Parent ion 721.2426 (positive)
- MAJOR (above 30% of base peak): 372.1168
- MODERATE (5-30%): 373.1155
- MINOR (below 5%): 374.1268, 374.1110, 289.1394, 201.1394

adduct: [2M+Na]+
formula: C17H20FN3O2S
instrument: Bruker timsTOF Pro 2
collision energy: 60 eV
ccs: 261.3
